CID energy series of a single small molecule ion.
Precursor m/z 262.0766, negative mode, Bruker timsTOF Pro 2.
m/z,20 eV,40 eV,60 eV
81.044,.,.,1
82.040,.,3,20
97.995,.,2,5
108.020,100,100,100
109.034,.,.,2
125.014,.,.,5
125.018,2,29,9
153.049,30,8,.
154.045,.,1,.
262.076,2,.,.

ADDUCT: [M-H]-
FORMULA: C11H13N5OS
SMILES: O=C(Nc1cc[nH]n1)Nc1nc(C2CCC2)cs1
